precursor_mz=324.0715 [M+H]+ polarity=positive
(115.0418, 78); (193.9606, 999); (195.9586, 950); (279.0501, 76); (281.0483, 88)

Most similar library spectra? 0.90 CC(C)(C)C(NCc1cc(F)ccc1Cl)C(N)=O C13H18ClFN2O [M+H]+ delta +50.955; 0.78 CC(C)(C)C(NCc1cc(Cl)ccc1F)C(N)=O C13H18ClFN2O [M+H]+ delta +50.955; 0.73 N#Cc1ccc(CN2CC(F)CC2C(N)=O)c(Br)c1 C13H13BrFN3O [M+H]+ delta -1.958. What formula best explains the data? C14H18BrN3O. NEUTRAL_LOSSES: CH3NO (formamide (or NH3 + CO)) to 279.0501. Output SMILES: CCC(C)C(NCc1ccc(C#N)cc1Br)C(N)=O. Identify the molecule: 2-{[(2-bromo-4-cyanophenyl)methyl]amino}-3-methylpentanamide. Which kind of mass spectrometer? Bruker timsTOF Pro 2. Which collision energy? 40 eV. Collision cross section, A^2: 169.2.
